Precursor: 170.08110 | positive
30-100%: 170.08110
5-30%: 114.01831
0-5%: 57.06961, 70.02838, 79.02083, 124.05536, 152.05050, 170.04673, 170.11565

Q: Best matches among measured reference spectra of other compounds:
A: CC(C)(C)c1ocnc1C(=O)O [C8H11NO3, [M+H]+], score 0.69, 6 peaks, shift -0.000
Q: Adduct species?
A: [M+H]+
Q: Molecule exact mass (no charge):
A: 169.0739
Q: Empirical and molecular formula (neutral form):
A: C8H11NO3
Q: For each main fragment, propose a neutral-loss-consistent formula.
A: 114.01831 C4H4NO3+
Q: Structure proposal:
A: CC(C)(C)c1ncc(C(=O)O)o1
Q: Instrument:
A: Orbitrap ID-X
Q: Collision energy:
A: 20% (normalized)
